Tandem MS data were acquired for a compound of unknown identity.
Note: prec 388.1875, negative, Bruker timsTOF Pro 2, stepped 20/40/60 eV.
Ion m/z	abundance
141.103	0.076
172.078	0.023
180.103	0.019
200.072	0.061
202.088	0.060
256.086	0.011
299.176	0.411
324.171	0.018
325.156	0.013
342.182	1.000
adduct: [M+HCOO]-
neutral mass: 343.1896
formula: C19H25N3O3
rdbe: 9
smiles: NC(=O)CN(C(=O)C1CC(=O)N(Cc2ccccc2)C1)C1CCCC1
